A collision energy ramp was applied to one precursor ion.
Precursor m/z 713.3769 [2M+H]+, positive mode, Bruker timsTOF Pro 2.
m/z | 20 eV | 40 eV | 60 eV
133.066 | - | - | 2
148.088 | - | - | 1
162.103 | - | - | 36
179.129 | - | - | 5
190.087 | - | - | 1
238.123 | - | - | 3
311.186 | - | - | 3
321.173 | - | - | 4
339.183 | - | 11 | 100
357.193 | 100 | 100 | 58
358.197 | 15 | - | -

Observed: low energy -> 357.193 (C19H25N4O3+) base peak; high energy -> 339.183 (C19H23N4O2+) base peak.
formula: C19H24N4O3
smiles: O(c1ccccc1)C1(C(=O)NCC2CC(c3nncn3C)CC2O)CC1
